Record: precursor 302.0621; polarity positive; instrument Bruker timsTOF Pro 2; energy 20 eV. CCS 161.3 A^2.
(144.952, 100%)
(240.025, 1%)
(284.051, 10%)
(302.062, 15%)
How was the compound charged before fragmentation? [M+H]+. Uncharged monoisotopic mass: 301.0539. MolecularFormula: C13H16ClNO3S. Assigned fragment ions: 284.051 C13H15ClNO2S+, 144.952 C5H2ClOS+. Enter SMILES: O=C(c1ccsc1Cl)N1CCCC(CCC(=O)O)C1.
